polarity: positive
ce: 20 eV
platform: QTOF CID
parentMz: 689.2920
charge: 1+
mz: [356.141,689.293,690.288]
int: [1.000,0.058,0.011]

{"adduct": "[2M+Na]+", "neutral_mass": "333.1511", "formula": "C17H23N3O2S", "precursor_ion": "C34H46N6NaO4S2+"}
